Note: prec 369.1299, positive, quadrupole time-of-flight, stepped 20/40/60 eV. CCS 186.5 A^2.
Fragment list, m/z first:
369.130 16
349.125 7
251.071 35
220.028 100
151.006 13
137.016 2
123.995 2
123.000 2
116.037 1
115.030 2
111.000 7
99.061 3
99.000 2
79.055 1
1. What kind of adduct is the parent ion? [M+H]+
2. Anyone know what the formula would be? C17H19ClF2N4O
3. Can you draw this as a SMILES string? Cc1nn(-c2cccc(Cl)c2)nc1C(=O)N(C)C1CCC(F)(F)CC1
4. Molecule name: 2-(3-chlorophenyl)-N-(4,4-difluorocyclohexyl)-N,5-dimethyl-2H-1,2,3-triazole-4-carboxamide
